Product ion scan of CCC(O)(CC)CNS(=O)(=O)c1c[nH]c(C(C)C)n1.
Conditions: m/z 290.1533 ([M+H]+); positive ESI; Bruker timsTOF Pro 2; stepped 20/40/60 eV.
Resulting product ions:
| m/z | rel. int. | ion |
|---|---|---|
| 70.066 | 3 | C4H8N+ |
| 83.086 | 2 | C6H11+ |
| 84.082 | 7 | C5H10N+ |
| 98.097 | 3 | C6H12N+ |
| 99.105 | 3 | C6H13N+ |
| 109.077 | 4 | C6H9N2+ |
| 129.049 | 2 | C5H9N2S+ |
| 173.039 | 34 | C6H9N2O2S+ |
| 190.065 | 100 | C6H12N3O2S+ |
| 191.063 | 8 |  |
| 272.143 | 26 | C12H22N3O2S+ |
Collision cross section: 165.8
